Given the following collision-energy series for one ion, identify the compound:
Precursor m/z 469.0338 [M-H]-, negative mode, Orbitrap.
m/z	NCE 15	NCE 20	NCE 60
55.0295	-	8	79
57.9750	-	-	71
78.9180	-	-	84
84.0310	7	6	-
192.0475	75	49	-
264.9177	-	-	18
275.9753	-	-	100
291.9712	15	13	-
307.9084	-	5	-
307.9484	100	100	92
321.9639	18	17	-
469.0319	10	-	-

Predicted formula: C21H19BrN4O2S
Proposed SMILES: CC(NC(=O)CSc1nnc(-c2cc3cc(Br)ccc3o2)n1C)c1ccccc1
